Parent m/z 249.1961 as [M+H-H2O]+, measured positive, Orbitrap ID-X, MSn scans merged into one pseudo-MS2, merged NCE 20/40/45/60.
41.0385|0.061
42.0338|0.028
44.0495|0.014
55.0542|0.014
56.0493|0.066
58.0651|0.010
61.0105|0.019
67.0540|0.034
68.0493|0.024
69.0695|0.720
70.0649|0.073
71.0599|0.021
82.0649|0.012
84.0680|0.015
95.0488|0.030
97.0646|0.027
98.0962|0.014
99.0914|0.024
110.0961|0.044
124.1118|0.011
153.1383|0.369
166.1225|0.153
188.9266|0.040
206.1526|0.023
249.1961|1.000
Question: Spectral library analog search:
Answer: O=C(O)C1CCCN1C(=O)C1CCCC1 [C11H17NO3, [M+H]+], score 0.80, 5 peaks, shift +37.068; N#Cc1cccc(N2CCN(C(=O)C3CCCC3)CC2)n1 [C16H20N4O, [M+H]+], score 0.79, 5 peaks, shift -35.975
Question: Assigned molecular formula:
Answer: C15H26N2O2
Question: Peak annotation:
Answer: 166.1225 C10H16NO+, 153.1383 C9H17N2+, 110.0961 C7H12N+, 70.0649 C4H8N+, 69.0695 C5H9+, 67.0540 C5H7+, 56.0493 C3H6N+, 41.0385 C3H5+
Question: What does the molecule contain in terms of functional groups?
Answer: amide, alcohol, tertiary amine, piperazine
Question: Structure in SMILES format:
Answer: O=C(C1CCCC1)N1CCN(CC(O)C2CC2)CC1
